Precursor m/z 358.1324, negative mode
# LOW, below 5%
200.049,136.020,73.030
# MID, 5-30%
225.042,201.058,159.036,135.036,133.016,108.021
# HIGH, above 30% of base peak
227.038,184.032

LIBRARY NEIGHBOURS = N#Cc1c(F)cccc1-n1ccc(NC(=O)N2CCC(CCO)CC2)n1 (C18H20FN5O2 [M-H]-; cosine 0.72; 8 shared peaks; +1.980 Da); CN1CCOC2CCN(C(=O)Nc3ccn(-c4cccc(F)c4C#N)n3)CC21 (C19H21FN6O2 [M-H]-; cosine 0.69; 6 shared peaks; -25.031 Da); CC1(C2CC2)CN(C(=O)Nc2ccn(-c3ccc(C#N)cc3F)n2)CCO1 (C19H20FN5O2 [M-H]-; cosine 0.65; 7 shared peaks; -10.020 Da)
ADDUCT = [M-H]-
FORMULA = C17H18FN5O3
RDBE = 11
GROUPS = methoxy, nitrile, urea, benzene ring, morpholine, pyrazole, aryl fluoride
SMILES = c1(-n2ccc(NC(=O)N3CCOC(COC)C3)n2)cccc(F)c1C#N
INSTRUMENT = Bruker timsTOF Pro 2
COLLISION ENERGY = 40 eV
CCS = 190.9
